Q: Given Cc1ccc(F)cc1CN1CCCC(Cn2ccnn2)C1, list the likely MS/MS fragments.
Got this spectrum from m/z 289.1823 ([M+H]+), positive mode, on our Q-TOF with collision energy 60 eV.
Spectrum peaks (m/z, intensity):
No.|M/Z|height
1|75.0236|2
2|77.0396|46
3|95.0302|6
4|97.0457|11
5|98.0974|4
6|101.0394|7
7|102.0467|5
8|103.0549|50
9|109.0452|4
10|115.0545|2
11|121.0452|8
12|122.0528|3
13|123.0613|100
14|135.0486|4
15|136.0560|7
16|148.0569|2
